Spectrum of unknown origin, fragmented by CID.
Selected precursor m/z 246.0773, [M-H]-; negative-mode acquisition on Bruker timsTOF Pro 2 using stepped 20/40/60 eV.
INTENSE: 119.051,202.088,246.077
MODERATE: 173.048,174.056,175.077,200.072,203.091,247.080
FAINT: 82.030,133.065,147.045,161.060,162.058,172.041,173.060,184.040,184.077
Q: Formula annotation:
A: C13H13NO4
Q: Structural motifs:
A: carboxylic acid, amide, benzene ring
Q: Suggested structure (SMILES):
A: O=C(NC1(C(=O)O)CC1)c1ccc2c(c1)CCO2
